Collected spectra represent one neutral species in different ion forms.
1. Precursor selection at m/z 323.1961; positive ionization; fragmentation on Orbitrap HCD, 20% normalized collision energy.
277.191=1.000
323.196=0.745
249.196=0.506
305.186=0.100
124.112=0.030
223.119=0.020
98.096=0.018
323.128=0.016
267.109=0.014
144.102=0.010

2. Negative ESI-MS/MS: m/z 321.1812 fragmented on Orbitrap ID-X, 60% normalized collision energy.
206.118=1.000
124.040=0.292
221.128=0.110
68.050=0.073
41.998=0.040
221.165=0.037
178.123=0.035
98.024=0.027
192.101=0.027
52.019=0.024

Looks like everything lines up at 322.1888 from 323.1961 as [M+H]+; 322.1885 from 321.1812 as [M-H]- neutral.
Question: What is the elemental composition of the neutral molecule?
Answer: C17H26N2O4
Question: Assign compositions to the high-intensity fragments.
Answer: from the [M-H]- precursor, 221.128 C12H17N2O2-, 206.118 C12H16NO2-, 124.040 C6H6NO2-, 68.050 C4H6N-, 41.998 CNO-
Question: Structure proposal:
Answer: O=C1C(C)N(C(CCC)C(=O)O)C(=O)C2CC3CCCCC3N12
Question: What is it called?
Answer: Perindoprilat Lactam A
